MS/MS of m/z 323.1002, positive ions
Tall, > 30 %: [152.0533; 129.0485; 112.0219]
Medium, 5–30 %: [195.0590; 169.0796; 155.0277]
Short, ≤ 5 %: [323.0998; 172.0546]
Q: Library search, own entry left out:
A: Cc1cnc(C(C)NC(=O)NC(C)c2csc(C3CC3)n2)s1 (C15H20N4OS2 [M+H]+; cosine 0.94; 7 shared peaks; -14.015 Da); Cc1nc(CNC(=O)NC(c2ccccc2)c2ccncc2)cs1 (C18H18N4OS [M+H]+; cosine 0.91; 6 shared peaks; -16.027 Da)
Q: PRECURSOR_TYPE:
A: [M+H]+
Q: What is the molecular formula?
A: C14H18N4OS2
Q: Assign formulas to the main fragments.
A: 152.0533 C8H10NS+, 129.0485 C5H9N2S+, 112.0219 C5H6NS+
Q: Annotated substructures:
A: urea, thiazole
Q: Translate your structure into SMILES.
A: s1c(C)cnc1CNC(=O)NC(C)c1csc(C2CC2)n1
Q: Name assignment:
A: 1-[1-(2-cyclopropyl-1,3-thiazol-4-yl)ethyl]-3-[(5-methyl-1,3-thiazol-2-yl)methyl]urea
Q: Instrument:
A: Bruker timsTOF Pro 2
Q: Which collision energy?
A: 20 eV
Q: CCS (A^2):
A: 174.6
